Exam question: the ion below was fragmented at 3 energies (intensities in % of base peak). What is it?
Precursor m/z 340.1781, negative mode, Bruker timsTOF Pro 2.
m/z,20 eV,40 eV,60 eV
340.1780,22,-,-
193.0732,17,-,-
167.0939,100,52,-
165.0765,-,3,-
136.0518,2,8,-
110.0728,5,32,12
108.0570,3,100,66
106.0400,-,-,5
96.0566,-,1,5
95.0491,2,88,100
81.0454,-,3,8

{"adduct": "[M-H]-", "fragments": "193.0732 C8H9N4O2-, 167.0939 C7H11N4O-, 110.0728 C5H8N3-, 108.0570 C5H6N3-", "formula": "C18H23N5O2", "smiles": "CNC(=O)Cn1nc(NC(=O)NC2CCCc3ccccc32)cc1C"}
